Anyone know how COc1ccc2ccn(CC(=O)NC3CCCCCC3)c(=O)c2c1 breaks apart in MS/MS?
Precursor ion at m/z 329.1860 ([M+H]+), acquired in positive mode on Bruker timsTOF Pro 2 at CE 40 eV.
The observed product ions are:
ProductMz | INTENSITY | Annotation
158.061 | 0.54 | C10H8NO+
176.072 | 0.03 | C10H10NO2+
188.071 | 1.00 | C11H10NO2+
216.066 | 0.06 | C12H10NO3+
Ion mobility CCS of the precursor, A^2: 185.6
